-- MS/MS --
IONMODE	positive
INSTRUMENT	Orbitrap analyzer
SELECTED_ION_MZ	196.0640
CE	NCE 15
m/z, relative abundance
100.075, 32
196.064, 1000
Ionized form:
[M+H]+
Exact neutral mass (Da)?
195.0565
Report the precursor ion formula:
C6H14NO4S+
Which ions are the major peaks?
100.075 C5H10NO+
Peak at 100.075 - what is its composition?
C5H10NO+
The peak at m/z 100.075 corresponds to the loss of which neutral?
CH4O3S
Fingerprint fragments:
100.075 = methylene-morpholinium
Which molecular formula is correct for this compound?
C6H13NO4S
Rings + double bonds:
1
Class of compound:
Morpholines
Substructures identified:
tertiary amine; sulfonic acid; morpholine
Predicted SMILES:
O=S(=O)(O)CCN1CCOCC1
Which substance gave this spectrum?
MES
